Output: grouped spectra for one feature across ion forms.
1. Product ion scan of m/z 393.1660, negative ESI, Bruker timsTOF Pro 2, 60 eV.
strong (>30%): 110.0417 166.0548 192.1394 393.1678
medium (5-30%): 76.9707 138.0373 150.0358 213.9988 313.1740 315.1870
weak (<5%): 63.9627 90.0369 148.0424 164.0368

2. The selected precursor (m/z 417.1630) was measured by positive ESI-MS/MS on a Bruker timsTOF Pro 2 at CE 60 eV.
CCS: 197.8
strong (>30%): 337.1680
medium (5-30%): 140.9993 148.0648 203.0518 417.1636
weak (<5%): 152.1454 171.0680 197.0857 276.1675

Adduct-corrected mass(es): 394.1733 from 393.1660 as [M-H]-, 394.1738 from 417.1630 as [M+Na]+.
Question: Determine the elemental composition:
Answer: C20H27FN2O3S
Question: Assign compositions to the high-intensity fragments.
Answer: from the [M+Na]+ precursor, 337.1680 C19H23FN2NaO+
Question: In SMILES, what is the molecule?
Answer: CN(CC12CC3CC(CC(C3)C1)C2)C(=O)c1cc(F)ccc1NS(C)(=O)=O
